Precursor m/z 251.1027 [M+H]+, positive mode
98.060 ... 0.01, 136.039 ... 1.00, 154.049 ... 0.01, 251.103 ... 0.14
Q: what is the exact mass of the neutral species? 250.0954
What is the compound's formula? C12H14N2O4
Groups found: carboxylic acid; amide; methoxy; pyridine; pyrrolidine
2D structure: COc1ncccc1C(=O)N1CCC(C(=O)O)C1
Instrument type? Orbitrap ID-X
Energy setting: 20% (normalized)
